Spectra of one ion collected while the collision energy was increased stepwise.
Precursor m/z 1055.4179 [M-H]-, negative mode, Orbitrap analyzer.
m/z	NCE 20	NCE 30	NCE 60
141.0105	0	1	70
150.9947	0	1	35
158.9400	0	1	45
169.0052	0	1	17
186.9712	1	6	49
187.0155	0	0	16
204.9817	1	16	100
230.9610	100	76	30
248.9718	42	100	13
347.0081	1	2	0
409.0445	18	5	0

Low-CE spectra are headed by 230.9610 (C9H5Cl2O3-); high-CE spectra are headed by 204.9817 (C8H7Cl2O2-).
fragments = 409.0445 C16H19Cl2O8-; 248.9718 C9H7Cl2O4-; 230.9610 C9H5Cl2O3-; 204.9817 C8H7Cl2O2-; 186.9712 C8H5Cl2O-; 169.0052 C8H6ClO2-
formula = C52H74Cl2O18
smiles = CCc1c(Cl)c(O)c(Cl)c(O)c1C(=O)OC1C(C)OC(OCC2=CC=CCC(O)C(C)=CC(CC)C(OC3OC(C)(C)C(OC(=O)C(C)C)C(O)C3O)C(C)=CC(C)=CCC(C(C)O)OC2=O)C(OC)C1O
name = Fidaxomicin
main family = Micromonosporaceae
